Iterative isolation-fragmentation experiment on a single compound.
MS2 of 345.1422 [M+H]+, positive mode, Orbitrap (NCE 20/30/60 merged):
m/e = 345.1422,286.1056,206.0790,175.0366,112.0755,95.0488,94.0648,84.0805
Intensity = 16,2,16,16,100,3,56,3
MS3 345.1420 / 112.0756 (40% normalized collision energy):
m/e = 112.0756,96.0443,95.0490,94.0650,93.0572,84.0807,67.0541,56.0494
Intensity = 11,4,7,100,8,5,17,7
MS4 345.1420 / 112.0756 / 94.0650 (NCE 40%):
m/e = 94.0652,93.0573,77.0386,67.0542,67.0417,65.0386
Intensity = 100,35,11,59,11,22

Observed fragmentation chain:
C16H20F3N2O3+, minus C10H10F3NO2 gives C6H10NO+, minus H2O gives C6H8N+
FORMULA	C16H19F3N2O3
SMILES	N1C(C(=O)N(C)Cc2ccc(OC(F)(F)F)cc2)CC2OCCC12
